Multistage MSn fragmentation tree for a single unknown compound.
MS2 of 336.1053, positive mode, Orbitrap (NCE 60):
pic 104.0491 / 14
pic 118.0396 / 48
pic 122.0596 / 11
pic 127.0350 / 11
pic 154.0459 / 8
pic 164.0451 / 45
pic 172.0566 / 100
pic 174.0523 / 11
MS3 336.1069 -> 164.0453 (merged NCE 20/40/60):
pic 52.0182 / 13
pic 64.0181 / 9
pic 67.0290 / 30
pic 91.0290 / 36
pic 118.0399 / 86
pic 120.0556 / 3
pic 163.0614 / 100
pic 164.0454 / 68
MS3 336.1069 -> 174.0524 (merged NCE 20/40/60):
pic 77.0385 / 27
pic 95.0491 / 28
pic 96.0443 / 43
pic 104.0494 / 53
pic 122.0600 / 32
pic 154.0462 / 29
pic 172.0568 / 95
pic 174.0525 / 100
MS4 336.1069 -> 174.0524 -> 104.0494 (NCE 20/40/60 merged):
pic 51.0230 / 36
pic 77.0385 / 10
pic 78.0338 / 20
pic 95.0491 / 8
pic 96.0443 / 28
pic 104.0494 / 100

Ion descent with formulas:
C15H13F3N5O+ -(C7H6N4O)-> C8H7F3N+ -(CHF3)-> C7H6N+
ADDUCT	[M+H]+
FORMULA	C15H12F3N5O
SMILES	CC(NC(=O)c1ccnc2ccnn12)c1ccc(C(F)(F)F)nc1
